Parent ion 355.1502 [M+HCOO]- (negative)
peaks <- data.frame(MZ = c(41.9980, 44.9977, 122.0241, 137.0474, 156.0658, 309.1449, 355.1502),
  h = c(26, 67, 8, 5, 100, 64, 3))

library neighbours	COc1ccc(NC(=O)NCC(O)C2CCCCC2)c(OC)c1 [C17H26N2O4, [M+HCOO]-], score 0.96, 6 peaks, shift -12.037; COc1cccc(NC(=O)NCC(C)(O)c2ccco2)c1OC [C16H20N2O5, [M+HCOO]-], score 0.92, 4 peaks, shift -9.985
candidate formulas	C18H27ClS (-0.7 ppm), C15H22N2O5 (-2.8 ppm), C11H18F4N6 (-2.9 ppm), C14H28FO2PS (-3.8 ppm); 12 CHNOPSFCl formulas within 5 ppm
formula	C15H22N2O5
fragments	309.1449 C15H21N2O5-, 156.0658 C7H10NO3-, 137.0474 C7H7NO2-, 41.9980 CNO-
diagnostic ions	41.9980 = cyanate
smiles	COc1ccc(NC(=O)NCC2(O)CCOCC2)c(OC)c1
instrument	Orbitrap ID-X
collision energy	stepped or merged NCE 15/20/60
